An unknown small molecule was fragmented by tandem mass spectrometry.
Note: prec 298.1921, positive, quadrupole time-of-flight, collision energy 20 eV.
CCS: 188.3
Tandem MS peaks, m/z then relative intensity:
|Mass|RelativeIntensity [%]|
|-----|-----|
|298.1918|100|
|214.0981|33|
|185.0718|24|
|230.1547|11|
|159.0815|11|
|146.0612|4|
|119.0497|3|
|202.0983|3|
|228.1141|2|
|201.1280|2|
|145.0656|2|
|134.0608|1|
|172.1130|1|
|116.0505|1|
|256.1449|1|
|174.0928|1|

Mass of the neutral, [M+H]+ basis: 298.1921 - 1.0073 = 297.1848 Da
Tolerance 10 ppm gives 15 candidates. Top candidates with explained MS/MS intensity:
C10H25ClFN7 +1.4 ppm, 85%
C18H23N3O +2.4 ppm, 100%
C8H21F2N9O +3.7 ppm, 94%
C10H27N5O3S +4.6 ppm, 63%
C13H23F4N3 +6.8 ppm, 48%
C18H23N3O was retained as the molecular formula: +2.4 ppm, RDBE 9, best fragment agreement.
Sub-formulas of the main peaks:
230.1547 C15H20NO+, loss of C3H4N2
214.0981 C12H12N3O+, loss of C6H12
185.0718 C11H9N2O+, loss of C7H15N
159.0815 C11H11O+, loss of C7H13N3
146.0612 C9H8NO+, loss of C9H16N2
Structural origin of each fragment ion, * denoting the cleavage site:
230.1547 *Cc1cccc(C(=O)NC2C(C)(C)C2(C)C)c1
214.0981 *C(*)NC(=O)c1cccc(Cn2ccnc2)c1
185.0718 *C(=O)c1cccc(Cn2ccnc2)c1
These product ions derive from CC1(C)C(NC(=O)c2cccc(Cn3ccnc3)c2)C1(C)C, molecular formula C18H23N3O.
